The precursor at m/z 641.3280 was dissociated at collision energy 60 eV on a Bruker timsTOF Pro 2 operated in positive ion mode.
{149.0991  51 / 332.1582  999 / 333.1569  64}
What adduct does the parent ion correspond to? [2M+Na]+
Neutral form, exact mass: 309.1689
Proposed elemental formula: C15H23N3O4
What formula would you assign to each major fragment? 332.1582 C15H23N3NaO4+
What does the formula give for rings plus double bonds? 6
Give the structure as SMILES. CCOC1(c2nnc3n2CCC(C(=O)OC)CC3)CCOC1
